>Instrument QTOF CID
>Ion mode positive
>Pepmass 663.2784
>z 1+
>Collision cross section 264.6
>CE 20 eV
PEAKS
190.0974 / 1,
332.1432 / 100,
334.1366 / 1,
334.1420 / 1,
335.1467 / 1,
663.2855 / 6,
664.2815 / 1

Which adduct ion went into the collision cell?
[2M+H]+
State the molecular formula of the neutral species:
C17H21N3O2S
Precursor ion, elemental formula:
C34H43N6O4S2+
Give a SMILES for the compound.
Cc1c[nH]c(=O)n1-c1cccc(NC(=O)CC2CCSCC2)c1
